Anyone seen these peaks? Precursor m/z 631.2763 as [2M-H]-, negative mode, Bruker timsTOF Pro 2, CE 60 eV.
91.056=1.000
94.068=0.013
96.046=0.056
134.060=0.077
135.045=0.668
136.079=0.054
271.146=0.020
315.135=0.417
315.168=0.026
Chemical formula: C17H20N2O4. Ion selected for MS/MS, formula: C34H39N4O8-. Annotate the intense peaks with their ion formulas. 315.135 C17H19N2O4-, 135.045 C8H7O2-, 134.060 C8H8NO-, 96.046 C5H6NO-, 91.056 C7H7-. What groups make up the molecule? carboxylic acid; amide; benzene ring. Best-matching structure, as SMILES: c1cc(CC(=O)NC(CC)c2c(C)noc2C)ccc1C(=O)O.
